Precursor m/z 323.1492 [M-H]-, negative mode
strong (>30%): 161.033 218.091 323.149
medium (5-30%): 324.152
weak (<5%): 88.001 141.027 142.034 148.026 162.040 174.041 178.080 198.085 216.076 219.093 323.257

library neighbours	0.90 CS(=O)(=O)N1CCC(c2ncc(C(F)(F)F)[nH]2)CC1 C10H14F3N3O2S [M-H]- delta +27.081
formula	C16H19F3N4
rdbe	8
smiles	Cc1cccnc1CN1CCCC(c2ncc(C(F)(F)F)[nH]2)C1
instrument	Bruker timsTOF Pro 2
collision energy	20/40/60 eV combined
ccs	174.1
